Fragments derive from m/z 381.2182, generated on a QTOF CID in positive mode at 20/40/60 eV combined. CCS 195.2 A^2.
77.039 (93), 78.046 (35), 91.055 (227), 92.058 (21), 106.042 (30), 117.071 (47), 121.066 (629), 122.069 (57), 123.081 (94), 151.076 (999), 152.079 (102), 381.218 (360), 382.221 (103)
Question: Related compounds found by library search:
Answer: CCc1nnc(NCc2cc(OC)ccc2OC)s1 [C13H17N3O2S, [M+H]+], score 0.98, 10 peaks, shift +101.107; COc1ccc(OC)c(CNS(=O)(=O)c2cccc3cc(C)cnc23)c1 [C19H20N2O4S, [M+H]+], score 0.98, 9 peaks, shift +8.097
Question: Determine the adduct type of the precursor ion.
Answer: [M+H]+
Question: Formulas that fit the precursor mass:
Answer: C15H30ClFN6O2 (+1.7 ppm), C23H28N2O3 (+2.4 ppm), C23H28F4 (-4.7 ppm), C10H28ClF3N10 (-7.8 ppm); 52 CHNOPSFCl formulas within 10 ppm
Question: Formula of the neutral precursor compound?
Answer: C23H28N2O3
Question: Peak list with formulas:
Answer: 151.076 C9H11O2+, 123.081 C8H11O+, 121.066 C8H9O+, 91.055 C7H7+, 77.039 C6H5+
Question: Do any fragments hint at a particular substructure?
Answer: 91.055 = benzyl/tropylium, 77.039 = phenyl
Question: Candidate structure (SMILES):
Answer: c1cc(OC)cc(CN2CCN(C(=O)C3(c4ccccc4)CC3)CC2)c1OC
